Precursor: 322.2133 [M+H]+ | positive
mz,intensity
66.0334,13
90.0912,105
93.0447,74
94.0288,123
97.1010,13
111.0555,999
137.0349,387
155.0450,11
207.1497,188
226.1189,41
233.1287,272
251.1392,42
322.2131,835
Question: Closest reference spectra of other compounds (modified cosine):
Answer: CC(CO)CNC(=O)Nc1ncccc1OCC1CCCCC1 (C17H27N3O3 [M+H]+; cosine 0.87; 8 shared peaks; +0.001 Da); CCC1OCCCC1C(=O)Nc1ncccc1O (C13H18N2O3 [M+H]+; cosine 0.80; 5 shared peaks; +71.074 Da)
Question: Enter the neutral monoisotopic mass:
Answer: 321.2052
Question: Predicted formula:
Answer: C17H27N3O3
Question: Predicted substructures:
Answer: alcohol; urea; pyridine
Question: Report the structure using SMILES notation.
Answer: c1ccc(OCC2CCCCC2)c(NC(=O)NC(CC)CO)n1
Question: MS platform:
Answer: Bruker timsTOF Pro 2
Question: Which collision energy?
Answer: stepped 20/40/60 eV
Question: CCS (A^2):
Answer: 180.6
